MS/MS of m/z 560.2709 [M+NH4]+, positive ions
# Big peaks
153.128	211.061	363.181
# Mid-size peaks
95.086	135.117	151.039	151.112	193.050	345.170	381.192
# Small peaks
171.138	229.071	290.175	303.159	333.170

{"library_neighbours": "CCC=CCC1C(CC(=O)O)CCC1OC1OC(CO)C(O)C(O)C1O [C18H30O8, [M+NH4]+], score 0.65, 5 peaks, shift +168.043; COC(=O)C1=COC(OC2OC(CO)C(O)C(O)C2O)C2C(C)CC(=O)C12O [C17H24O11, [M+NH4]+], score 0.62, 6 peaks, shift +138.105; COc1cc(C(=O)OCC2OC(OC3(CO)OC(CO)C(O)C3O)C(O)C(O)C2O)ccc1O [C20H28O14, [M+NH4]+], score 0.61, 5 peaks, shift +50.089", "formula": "C26H38O12", "fragments": "363.181 C20H27O6+; 345.170 C20H25O5+; 211.061 C10H11O5+; 193.050 C10H9O4+; 151.039 C8H7O3+", "class": "Carbohydrates and carbohydrate conjugates", "groups": "lactone; alcohol; glycoside", "smiles": "CC=C1C(OC2OC(CO)C(O)C(O)C2O)OC=C2C(=O)OC3CC(C(C)CO)C(COC(=O)CC21)C3C", "name": "Jasminin", "reported_from": "Jasminum mesnyi, Jasminum sambac, Jasminum fluminense, Jasminum azoricum", "instrument": "Orbitrap ID-X", "collision_energy": "15% (normalized)"}
